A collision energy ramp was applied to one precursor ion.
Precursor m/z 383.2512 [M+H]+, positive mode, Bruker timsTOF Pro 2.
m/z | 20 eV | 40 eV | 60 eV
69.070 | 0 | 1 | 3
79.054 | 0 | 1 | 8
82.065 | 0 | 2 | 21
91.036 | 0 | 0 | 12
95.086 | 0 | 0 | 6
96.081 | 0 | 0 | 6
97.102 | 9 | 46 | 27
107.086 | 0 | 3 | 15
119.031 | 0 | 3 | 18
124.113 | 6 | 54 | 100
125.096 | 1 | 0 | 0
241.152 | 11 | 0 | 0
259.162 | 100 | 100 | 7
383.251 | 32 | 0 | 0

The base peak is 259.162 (C13H21F2N2O+) when the collision energy is low and 124.113 (C8H14N+) when it is high.
Question: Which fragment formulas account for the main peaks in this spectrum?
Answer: 259.162 C13H21F2N2O+, 241.152 C13H19F2N2+, 124.113 C8H14N+, 119.031 C5H5F2O+, 107.086 C8H11+, 97.102 C7H13+, 91.036 C4H5F2+, 82.065 C5H8N+
Question: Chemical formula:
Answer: C21H32F2N2O2
Question: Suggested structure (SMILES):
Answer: CC(C(=O)N1CCCCC12CC(NC(=O)C1(C(F)F)CC1)C2)C1CCCC1
